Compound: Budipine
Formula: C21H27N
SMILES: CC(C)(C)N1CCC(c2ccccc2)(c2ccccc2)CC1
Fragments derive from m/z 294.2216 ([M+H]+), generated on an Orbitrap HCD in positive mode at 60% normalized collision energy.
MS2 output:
[41.026,3%] "C2H3N+"
[41.039,3%] "C3H5+"
[42.034,100%] "C2H4N+"
[56.049,99%] "C3H6N+"
[57.070,44%] "C4H9+"
[91.054,34%] "C7H7+"
[103.054,3%] "C8H7+"
[105.070,13%] "C8H9+"
[115.054,3%] "C9H7+"
[117.070,3%] "C9H9+"
[128.062,2%] "C10H8+"
[131.086,15%] "C10H11+"
[143.086,4%] "C11H11+"
[160.112,25%] "C11H14N+"
[181.101,2%] "C14H13+"
[238.160,71%] "C17H20N+"
